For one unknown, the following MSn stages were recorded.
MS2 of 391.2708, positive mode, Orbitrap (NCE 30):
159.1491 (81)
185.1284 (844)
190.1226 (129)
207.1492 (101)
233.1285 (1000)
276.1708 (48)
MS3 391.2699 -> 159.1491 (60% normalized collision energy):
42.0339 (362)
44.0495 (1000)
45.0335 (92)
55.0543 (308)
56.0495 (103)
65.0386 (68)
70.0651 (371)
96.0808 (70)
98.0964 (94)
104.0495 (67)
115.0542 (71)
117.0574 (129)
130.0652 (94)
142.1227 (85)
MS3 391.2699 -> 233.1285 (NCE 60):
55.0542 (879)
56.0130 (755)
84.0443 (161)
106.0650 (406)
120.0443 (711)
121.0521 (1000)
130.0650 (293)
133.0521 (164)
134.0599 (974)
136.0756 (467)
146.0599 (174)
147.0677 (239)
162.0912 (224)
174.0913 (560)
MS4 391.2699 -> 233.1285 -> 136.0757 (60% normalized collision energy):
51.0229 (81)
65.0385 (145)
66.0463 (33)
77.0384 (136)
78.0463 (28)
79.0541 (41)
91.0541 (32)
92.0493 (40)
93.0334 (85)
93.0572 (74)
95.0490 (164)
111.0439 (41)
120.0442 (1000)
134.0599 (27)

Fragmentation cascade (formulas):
C21H35N4O3+ -(C13H16N2O2)-> C8H19N2O+
C21H35N4O3+ -(C8H18N2O)-> C13H17N2O2+ -(C5H7NO)-> C8H10NO+
adduct	[M+H]+
formula	C21H34N4O3
smiles	COc1ccccc1N1CCC(NC(=O)NCCN2CCOC(C)(C)C2)CC1
